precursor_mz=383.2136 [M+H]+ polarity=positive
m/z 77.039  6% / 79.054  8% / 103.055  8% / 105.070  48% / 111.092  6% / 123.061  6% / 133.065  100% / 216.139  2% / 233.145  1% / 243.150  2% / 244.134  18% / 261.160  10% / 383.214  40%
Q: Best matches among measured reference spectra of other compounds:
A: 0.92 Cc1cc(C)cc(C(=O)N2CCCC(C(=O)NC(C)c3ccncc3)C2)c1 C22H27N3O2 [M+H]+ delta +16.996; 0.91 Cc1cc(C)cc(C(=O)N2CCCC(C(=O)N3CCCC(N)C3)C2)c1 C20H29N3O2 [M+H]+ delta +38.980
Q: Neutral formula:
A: C23H27FN2O2
Q: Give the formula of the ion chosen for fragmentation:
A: C23H28FN2O2+
Q: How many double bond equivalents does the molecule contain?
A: 11
Q: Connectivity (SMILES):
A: Cc1cc(C)cc(C(=O)N2CCCC(C(=O)NC(C)c3cccc(F)c3)C2)c1
Q: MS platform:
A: Bruker timsTOF Pro 2
Q: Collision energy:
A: 20/40/60 eV combined
Q: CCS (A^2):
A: 202.3
